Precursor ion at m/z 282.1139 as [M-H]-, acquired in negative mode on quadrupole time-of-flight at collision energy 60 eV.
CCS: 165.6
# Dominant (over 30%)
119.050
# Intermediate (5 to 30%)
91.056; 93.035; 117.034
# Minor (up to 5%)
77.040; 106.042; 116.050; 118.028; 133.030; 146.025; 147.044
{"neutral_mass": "283.1208", "precursor_ion": "C17H16NO3-", "fragments": "119.050 C8H7O-; 117.034 C8H5O-; 93.035 C6H5O-; 91.056 C7H7-", "formula": "C17H17NO3", "rdbe": "10", "groups": "amide; alcohol; benzene ring", "smiles": "O=C(NCc1ccccc1CO)C1COc2ccccc21"}
